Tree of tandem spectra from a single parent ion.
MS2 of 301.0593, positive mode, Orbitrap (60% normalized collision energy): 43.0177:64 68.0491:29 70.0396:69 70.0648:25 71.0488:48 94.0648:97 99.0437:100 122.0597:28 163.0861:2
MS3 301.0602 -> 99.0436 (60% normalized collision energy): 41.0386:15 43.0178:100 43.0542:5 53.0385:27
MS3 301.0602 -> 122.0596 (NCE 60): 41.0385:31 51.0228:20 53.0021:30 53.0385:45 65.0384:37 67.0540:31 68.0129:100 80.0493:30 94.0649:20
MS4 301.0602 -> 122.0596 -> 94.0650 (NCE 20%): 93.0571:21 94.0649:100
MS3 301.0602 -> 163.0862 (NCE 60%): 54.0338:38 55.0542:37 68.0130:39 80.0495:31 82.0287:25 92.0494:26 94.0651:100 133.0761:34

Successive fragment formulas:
C10H13N4O5S+ -(C5H6N4O3S)-> C5H7O2+
C10H13N4O5S+ -(C3H5N3O4S)-> C7H8NO+ -(CO)-> C6H8N+
1. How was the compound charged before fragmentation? [M+H]+
2. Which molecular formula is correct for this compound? C10H12N4O5S
3. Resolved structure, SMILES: CC1(Cn2ccnn2)C(C(=O)O)N2C(=O)CC2S1(=O)=O
4. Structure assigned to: Tazobactam
